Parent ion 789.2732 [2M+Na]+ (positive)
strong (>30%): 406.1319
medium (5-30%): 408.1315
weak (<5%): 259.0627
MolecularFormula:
C19H21N5O2S
Predicted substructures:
amide, benzene ring, pyrimidine
Candidate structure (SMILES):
CCCc1cc(=O)n2nc(NC(C)C(=O)N3Cc4ccccc4C3)sc2n1
Which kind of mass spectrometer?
Bruker timsTOF Pro 2
Energy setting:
60 eV
Collision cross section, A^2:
273.1
